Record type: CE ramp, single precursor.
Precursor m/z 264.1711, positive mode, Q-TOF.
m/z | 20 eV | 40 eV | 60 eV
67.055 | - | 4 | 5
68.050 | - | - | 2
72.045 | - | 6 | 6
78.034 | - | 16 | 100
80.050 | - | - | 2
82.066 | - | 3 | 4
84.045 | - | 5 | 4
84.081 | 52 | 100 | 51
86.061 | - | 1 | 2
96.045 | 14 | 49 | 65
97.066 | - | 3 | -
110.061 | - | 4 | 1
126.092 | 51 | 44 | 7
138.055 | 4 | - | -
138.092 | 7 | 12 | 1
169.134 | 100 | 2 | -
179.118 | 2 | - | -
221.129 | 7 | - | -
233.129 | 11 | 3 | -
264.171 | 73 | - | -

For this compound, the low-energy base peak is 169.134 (C9H17N2O+) and the high-energy base peak is 78.034 (C5H4N+).
{"adduct": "[M+H]+", "formula": "C14H21N3O2", "smiles": "CNCCC(=O)N1CCC(Oc2ccccn2)CC1"}
